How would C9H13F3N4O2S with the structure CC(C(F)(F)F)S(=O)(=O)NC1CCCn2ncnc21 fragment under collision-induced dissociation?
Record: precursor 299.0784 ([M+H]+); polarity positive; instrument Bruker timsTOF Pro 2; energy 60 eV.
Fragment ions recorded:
68.0502:39[C4H6N+] 78.0344:5 83.0478:15 84.0434:6 95.0611:13 97.0515:9 109.0517:48 110.0590:18 110.0709:6[C5H8N3+] 120.0551:7[C6H6N3+] 122.0717:100[C6H8N3+] 137.0830:7
CCS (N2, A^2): 154.4
